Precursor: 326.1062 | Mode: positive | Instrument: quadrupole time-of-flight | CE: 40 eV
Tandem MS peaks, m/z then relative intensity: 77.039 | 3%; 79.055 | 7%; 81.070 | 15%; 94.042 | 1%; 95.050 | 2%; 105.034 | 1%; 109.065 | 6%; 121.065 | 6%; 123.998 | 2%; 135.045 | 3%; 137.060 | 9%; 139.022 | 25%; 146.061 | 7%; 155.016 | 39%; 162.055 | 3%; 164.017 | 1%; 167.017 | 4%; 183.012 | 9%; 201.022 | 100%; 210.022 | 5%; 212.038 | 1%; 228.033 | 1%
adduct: [M+H]+
formula: C15H19NO5S
smiles: C1CC(C)=CCN1S(=O)(=O)c1ccc(OC)cc1CC(=O)O
